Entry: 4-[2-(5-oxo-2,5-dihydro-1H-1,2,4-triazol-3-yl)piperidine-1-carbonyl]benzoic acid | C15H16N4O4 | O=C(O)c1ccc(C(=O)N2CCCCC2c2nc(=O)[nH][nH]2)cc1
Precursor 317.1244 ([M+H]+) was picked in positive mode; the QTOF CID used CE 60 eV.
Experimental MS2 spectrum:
- 74.011=5
- 74.015=7 C6H2+
- 75.022=4 C6H3+
- 93.034=12 C6H5O+
- 103.019=18 C7H3O+
- 121.029=100 C7H5O2+
- 122.043=6
- 145.040=7
- 149.024=54 C8H5O3+
- 149.036=41
- 156.066=5
- 171.056=9
